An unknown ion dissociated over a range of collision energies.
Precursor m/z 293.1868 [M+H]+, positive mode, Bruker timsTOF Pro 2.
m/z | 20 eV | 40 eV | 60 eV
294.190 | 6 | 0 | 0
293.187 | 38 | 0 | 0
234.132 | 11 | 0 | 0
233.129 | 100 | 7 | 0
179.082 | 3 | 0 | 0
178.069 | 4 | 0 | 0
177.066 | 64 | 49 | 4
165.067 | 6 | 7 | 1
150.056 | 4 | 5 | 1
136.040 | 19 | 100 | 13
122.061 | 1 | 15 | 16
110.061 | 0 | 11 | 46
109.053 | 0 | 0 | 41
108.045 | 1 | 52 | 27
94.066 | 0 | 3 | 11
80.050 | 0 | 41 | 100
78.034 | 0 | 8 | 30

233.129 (C13H17N2O2+) dominates at low energy and 80.050 (C5H6N+) at high energy.
Fragments	233.129 C13H17N2O2+; 177.066 C9H9N2O2+; 136.040 C7H6NO2+; 122.061 C7H8NO+; 110.061 C6H8NO+; 109.053 C6H7NO+; 108.045 C6H6NO+; 94.066 C6H8N+
Formula	C16H24N2O3
Smiles	CCCOC1CCCN(C(=O)c2ccn(C)c(=O)c2)CC1
